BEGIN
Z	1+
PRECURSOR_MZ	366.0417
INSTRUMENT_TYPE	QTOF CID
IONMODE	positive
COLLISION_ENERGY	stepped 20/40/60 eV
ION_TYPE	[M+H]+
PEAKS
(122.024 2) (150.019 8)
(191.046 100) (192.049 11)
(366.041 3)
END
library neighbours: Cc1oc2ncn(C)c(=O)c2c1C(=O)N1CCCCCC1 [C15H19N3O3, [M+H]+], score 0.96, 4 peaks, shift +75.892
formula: C16H13Cl2N3O3
rdbe: 11
groups: amide; benzene ring; furan; pyrimidine; aryl chloride
smiles: Cc1oc2ncn(C)c(=O)c2c1C(=O)N(C)c1cc(Cl)cc(Cl)c1
